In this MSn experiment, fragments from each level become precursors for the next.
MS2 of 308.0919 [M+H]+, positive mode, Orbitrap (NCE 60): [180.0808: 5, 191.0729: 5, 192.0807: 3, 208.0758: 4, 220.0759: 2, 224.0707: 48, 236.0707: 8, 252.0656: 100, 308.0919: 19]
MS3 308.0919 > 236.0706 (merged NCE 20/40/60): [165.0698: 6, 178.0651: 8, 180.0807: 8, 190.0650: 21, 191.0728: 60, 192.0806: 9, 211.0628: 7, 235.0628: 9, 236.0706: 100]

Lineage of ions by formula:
C18H14NO4+ -(C3H4O2)-> C15H10NO2+
Which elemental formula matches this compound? C18H13NO4. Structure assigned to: 2-(2,3-dihydro-1,4-benzodioxin-6-yl)quinoline-4-carboxylic acid. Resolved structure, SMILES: O=C(O)c1cc(-c2ccc3c(c2)OCCO3)nc2ccccc12.
